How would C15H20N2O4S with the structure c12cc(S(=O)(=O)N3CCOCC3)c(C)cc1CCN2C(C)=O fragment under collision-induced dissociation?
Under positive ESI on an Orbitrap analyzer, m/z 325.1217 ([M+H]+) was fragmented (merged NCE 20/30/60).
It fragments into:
# m/z;Abundance;ion
132.081;999;C9H10N+
192.102;651;
325.122;323;C15H21N2O4S+
174.092;226;C11H12NO+
86.060;145;C4H8NO+
256.064;145;
202.097;104;
117.058;85;
238.053;31;C11H12NO3S+
138.071;26;
115.055;24;
105.071;24;
43.018;20;C2H3O+
